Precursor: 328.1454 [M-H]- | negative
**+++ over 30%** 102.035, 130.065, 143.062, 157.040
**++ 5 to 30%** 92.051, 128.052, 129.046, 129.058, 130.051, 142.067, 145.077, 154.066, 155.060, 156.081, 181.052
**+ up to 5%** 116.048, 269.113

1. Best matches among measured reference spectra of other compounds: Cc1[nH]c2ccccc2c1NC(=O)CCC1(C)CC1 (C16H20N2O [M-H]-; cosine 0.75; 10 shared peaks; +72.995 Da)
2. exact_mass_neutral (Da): 329.1528
3. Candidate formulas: C21H19N3O (-0.4 ppm), C10H21F2N5O5 (+4.9 ppm), C20H24ClNO (-6.0 ppm), C13H23F4N3S (-6.7 ppm), C8H21F2N9OS (-9.4 ppm); 41 CHNOPSFCl formulas within 10 ppm
4. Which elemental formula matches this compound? C21H19N3O
5. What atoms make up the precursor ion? C21H18N3O-
6. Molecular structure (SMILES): Cc1[nH]c2ccccc2c1NC(=O)CCc1ccc2ccccc2n1
7. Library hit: N-(2-methyl-1H-indol-3-yl)-3-(quinolin-2-yl)propanamide
8. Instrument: Bruker timsTOF Pro 2
9. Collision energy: 60 eV
10. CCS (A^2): 181.9
